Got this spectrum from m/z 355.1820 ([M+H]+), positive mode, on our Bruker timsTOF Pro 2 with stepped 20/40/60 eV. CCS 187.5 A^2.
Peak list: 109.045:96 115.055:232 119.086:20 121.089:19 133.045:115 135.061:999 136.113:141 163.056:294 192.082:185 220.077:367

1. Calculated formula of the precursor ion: C21H24FN2O2+
2. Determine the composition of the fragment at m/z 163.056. C10H8FO+
3. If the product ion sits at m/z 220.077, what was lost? C9H13N
4. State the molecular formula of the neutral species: C21H23FN2O2
5. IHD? 11
6. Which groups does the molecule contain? amide, benzene ring, aryl fluoride
7. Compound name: 2-{[1-(4-fluorophenyl)cyclopropyl]formamido}-N-(2,4,6-trimethylphenyl)acetamide
8. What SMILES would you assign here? Cc1cc(C)c(NC(=O)CNC(=O)C2(c3ccc(F)cc3)CC2)c(C)c1
